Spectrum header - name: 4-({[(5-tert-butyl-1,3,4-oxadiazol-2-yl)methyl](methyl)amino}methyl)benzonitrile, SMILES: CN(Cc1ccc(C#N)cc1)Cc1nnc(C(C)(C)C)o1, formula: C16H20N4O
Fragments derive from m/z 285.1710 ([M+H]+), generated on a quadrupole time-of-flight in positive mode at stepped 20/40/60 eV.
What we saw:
intense at m/z 116.0503 [C8H6N+], 159.0923 [C10H11N2+].
moderate at m/z 89.0390 [C7H5+].
CCS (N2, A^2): 178.6
